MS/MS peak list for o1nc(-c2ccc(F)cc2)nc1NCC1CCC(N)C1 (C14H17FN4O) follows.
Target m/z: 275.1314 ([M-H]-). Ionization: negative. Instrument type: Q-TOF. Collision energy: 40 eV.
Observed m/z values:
{"mz_values": [88.019, 108.025, 115.030, 121.078, 135.036, 138.104, 178.041, 190.042],
 "intensity_values": [6, 6, 9, 5, 37, 100, 4, 16]}
Ion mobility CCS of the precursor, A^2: 168.1
